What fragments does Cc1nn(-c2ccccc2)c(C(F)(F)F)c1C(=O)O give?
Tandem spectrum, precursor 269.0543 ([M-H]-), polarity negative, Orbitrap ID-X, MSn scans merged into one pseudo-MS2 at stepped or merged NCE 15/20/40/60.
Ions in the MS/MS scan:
# dominant, >30%
225.064 [C11H8F3N2-], 92.995
# intermediate, 5-30%
184.038, 68.996 [CF3-], 148.025 [C5H3F3N2-], 120.007, 100.000, 149.033 [C5H4F3N2-], 196.038 [C10H5F3N-], 269.054 [C12H8F3N2O2-], 90.035, 165.045 [C11H5N2-]
